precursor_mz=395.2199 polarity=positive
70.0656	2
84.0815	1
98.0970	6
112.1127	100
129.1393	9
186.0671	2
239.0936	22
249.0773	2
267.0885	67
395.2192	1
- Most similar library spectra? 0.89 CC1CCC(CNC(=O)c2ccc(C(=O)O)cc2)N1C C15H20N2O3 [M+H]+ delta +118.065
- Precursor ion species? [M+H]+
- Neutral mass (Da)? 394.2117
- What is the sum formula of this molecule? C21H26N6O2
- How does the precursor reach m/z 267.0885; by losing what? C7H16N2
- Translate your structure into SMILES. CC1CCC(CNC(=O)CCc2nc3c(cnn3-c3ccccc3)c(=O)[nH]2)N1C
- Which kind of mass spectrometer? Bruker timsTOF Pro 2
- Which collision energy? 40 eV
- Collision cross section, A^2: 188.4
